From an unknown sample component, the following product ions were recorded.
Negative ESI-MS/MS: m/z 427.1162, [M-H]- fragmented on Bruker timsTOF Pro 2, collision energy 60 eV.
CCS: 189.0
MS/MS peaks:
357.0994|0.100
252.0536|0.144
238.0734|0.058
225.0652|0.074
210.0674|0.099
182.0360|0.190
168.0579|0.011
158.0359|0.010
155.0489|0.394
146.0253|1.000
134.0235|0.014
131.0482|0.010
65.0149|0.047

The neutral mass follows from [M-H]- as 427.1162 + 1.0073 = 428.1235 Da.
Q: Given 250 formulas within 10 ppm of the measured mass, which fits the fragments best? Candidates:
C13H18FN10O4P +0.1 ppm, 100%
C12H20ClF3N10S +0.2 ppm, 100%
C22H16N6O4 +0.4 ppm, 100%
C18H21FN2O9 +0.9 ppm, 100%
C22H24N2O3S2 +1.5 ppm, 100%
Tied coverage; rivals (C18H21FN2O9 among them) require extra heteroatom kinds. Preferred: C22H16N6O4, +0.4 ppm, RDBE 18.
Taking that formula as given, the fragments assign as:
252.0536 C12H6N5O2-, loss of C10H9NO2
238.0734 C12H8N5O-, loss of C10H7NO3
146.0253 C8H4NO2-, loss of C14H11N5O2
65.0149 C3HN2-, loss of C19H14N4O4
Identified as O=C(CCN1C(=O)c2ccccc2C1=O)Nc1ccc(-n2ncc3c(=O)[nH]cnc32)cc1 (molecular formula C22H16N6O4).
